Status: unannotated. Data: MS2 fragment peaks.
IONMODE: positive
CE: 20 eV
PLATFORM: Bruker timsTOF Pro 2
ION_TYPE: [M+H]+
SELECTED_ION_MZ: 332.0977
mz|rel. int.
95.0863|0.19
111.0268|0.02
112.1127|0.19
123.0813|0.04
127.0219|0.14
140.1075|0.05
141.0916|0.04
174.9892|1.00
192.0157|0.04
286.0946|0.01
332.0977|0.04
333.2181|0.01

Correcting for [M+H]+, the parent compound comes out at 332.0977 - 1.0073 = 331.0904 Da.
64 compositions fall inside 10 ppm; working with C14H21NO4S2 (-2.3 ppm; RDBE 5).
Major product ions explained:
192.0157 C6H10NO2S2+, loss of C8H12O2
174.9892 C6H7O2S2+, loss of C8H15NO2
140.1075 C8H14NO+, loss of C6H8O3S2
112.1127 C7H14N+, loss of C7H8O4S2
95.0863 C7H11+, loss of C7H11NO4S2
Product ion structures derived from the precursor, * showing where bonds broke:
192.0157 *NS(=O)(=O)c1cc(C)c(C)s1
174.9892 *S(=O)(=O)c1cc(C)c(C)s1
140.1075 *NCC1CCC(C(*)=O)CC1
112.1127 *NCC1CCC(*)CC1
Structure: Cc1cc(S(=O)(=O)NCC2CCC(C(=O)O)CC2)sc1C (C14H21NO4S2).
